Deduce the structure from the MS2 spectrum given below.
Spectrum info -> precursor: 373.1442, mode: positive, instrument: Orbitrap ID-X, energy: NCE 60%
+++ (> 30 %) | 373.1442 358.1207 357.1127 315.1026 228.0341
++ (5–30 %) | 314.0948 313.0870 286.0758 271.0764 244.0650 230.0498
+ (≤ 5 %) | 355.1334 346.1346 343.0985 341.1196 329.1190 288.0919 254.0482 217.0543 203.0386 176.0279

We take [M+H]+, so the intact neutral weighs 373.1442 - 1.0073 = 372.1369 Da.
Of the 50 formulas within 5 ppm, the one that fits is C17H20N6O2S (+0.2 ppm, RDBE 11).
Subformula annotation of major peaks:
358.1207 C16H18N6O2S+, loss of a methyl radical (CH3)
357.1127 C16H17N6O2S+, loss of CH4
315.1026 C14H15N6OS+, loss of C3H6O
271.0764 C12H11N6S+, loss of C5H10O2
228.0341 C10H6N5S+, loss of C7H15NO2
With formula C17H20N6O2S, the structure that explains the spectrum is CC(C)(O)c1cc2nc(-c3cnc(N)nc3)nc(N3CCOCC3)c2s1.
